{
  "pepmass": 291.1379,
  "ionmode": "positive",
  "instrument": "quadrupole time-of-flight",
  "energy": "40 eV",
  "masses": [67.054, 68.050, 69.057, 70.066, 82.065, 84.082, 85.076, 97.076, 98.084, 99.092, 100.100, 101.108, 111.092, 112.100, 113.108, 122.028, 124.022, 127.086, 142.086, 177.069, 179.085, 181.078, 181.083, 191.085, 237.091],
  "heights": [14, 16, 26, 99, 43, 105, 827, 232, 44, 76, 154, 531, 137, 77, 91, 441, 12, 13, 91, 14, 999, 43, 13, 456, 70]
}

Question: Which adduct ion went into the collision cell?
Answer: [M+H]+
Question: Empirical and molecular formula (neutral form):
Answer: C12H22N2O4S
Question: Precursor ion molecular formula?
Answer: C12H23N2O4S+
Question: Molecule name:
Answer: 2-(cyclopropylmethoxy)-1-[(3S)-4-methanesulfonyl-3-methylpiperazin-1-yl]ethan-1-one
Question: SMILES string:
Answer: CC1CN(C(=O)COCC2CC2)CCN1S(C)(=O)=O
